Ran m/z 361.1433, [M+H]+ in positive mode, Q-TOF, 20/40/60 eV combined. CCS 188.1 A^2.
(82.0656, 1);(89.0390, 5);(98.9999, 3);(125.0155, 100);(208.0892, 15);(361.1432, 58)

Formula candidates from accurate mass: C18H21ClN4O2 (+2.0 ppm), C16H22F6S (+3.8 ppm), C13H22Cl2N8 (+4.4 ppm), C19H24N2OS2 (+8.4 ppm), C17H26FO3PS (+10.0 ppm); 94 CHNOPSFCl formulas within 10 ppm. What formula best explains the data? C18H21ClN4O2. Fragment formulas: 208.0892 C12H15ClN+, 125.0155 C7H6Cl+, 89.0390 C7H5+. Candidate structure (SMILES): COc1ccc(C(=O)NC2CCN(Cc3ccc(Cl)cc3)CC2)nn1.
